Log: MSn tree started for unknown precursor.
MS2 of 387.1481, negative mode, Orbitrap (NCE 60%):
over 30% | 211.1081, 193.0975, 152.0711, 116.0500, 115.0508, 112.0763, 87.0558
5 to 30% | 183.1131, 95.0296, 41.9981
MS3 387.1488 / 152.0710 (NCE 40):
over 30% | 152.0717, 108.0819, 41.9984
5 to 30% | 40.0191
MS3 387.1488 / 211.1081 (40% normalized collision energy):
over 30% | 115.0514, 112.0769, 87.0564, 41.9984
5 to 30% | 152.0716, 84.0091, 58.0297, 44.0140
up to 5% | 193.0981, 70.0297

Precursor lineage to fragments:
C18H25ClFN2O4-, minus C10H15ClFNO2 gives C8H10NO2-
C18H25ClFN2O4-, minus C8H10ClFO gives C10H15N2O3-
{"adduct": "[M+Cl]-", "formula": "C18H25FN2O4", "smiles": "CC(O)C(NC(=O)C1CCCC1)C(=O)NCC(O)c1ccccc1F"}
